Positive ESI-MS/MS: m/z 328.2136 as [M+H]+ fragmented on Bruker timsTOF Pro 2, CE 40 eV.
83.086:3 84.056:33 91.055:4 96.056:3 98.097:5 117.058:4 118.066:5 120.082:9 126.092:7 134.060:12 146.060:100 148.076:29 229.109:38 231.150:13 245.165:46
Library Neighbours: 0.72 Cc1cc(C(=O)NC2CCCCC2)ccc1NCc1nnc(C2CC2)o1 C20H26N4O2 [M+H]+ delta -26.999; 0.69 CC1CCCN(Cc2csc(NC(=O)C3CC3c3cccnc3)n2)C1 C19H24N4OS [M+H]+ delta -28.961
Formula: C18H25N5O
Smiles: N1(C(=O)c2ccc(NCc3ncnn3C)c(C)c2)CCCC(C)C1
